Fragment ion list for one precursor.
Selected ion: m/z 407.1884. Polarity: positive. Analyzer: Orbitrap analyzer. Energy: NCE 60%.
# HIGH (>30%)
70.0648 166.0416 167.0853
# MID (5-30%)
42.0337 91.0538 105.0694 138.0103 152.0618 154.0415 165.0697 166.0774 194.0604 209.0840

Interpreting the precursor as [M+H]+ gives M = 407.1884 - 1.0073, i.e. 406.1811 Da.
Searched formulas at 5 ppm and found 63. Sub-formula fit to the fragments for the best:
C25H27ClN2O -0.2 ppm, 100%
C24H27N2O2P +0.3 ppm, 100%
C14H25F2N8O2P +1.3 ppm, 100%
C21H28FN2O3P -2.5 ppm, 100%
The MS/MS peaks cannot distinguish C25H27ClN2O from C24H27N2O2P. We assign C25H27ClN2O (-0.2 ppm error, RDBE 13).
Interpreting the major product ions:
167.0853 C13H11+, loss of C12H17ClN2O
166.0416 C9H9ClN+, loss of C16H19NO
165.0697 C13H9+, loss of C12H19ClN2O
138.0103 C7H5ClN+, loss of C18H23NO
70.0648 C4H8N+, loss of C21H20ClNO
So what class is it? Diphenylmethanes
Structure: c1ccccc1C(c1ccccc1)C(O)CN1CCN(c2cccc(Cl)c2)CC1 (C25H27ClN2O).
